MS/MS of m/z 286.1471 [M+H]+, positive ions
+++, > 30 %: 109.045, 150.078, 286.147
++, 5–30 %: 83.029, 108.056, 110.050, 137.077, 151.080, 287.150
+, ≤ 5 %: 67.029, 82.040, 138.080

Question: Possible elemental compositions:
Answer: C15H16FN5 (+3.0 ppm), C10H22F2N3O2P (-6.8 ppm), C10H19N7OS (+9.3 ppm); 22 CHNOPSFCl formulas within 10 ppm
Question: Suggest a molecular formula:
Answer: C15H16FN5
Question: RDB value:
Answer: 10
Question: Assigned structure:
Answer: Cc1cc(NC(C)Cc2ccc(F)cc2)n2ncnc2n1
Question: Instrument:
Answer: Bruker timsTOF Pro 2
Question: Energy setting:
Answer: 20/40/60 eV combined
Question: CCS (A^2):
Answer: 161.3
